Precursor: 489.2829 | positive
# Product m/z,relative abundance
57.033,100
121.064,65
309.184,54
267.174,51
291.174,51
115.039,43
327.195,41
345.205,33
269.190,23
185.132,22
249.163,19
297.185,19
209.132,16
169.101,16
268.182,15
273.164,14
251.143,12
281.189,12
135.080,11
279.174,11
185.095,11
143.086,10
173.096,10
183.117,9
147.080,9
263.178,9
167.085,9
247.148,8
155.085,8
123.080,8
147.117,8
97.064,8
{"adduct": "[M+H]+", "neutral_mass": "488.2774", "formula": "C28H40O7", "fragments": "309.184 C21H25O2+, 121.064 C8H9O+, 57.033 C3H5O+", "class": "Pregnane steroids", "name": "Hydrocortisone buteprate", "smiles": "CCCC(=O)OC1(C(=O)COC(=O)CC)CCC2C3CCC4=CC(=O)CCC4(C)C3C(O)CC21C", "instrument": "Orbitrap ID-X", "collision_energy": "NCE 30"}
